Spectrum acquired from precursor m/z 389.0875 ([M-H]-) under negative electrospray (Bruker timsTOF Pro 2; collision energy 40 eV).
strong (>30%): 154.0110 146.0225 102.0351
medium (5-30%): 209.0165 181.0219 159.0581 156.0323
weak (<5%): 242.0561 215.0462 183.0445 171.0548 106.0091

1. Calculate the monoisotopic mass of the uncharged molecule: 390.0940
2. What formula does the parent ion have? C18H12F3N4O3-
3. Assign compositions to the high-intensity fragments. 242.0561 C12H8N3O3-, 215.0462 C11H7N2O3-, 209.0165 C9H3F2N2O2-, 181.0219 C8H3F2N2O-, 156.0323 C9H4N2O-, 154.0110 C7H2F2NO-, 146.0225 C6H3F3N-
4. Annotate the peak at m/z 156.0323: C9H4N2O-
5. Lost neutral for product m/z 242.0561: C6H4F3N
6. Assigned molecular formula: C18H13F3N4O3
7. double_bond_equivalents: 13
8. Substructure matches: amide; benzene ring; aryl fluoride
9. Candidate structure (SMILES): Cn1nc(C(=O)NCC(=O)Nc2ccc(F)c(F)c2F)c2ccccc2c1=O
